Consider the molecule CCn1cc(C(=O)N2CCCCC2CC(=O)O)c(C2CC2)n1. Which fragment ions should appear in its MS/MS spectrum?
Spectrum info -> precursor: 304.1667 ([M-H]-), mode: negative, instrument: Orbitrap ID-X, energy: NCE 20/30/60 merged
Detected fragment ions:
- large [over 30%]: 260.177 [C15H22N3O-] 304.167 [C16H22N3O3-]
- medium [5 to 30%]: 106.053 [C6H6N2-] 107.061 [C6H7N2-] 135.092 [C8H11N2-] 178.098 [C9H12N3O-]
- small [up to 5%]: 41.998 [CNO-]
